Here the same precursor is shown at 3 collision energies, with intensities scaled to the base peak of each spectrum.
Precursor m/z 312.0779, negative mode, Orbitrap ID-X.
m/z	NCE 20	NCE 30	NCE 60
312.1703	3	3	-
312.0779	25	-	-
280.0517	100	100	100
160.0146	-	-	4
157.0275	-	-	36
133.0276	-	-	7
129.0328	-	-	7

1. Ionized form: [M-H]-
2. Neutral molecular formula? C16H12FN3O3
3. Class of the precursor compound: Benzenoids > Benzene and substituted derivatives > Benzophenones
4. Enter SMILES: COC(=O)Nc1nc2ccc(C(=O)c3ccc(F)cc3)cc2[nH]1
5. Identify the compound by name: Flubendazole
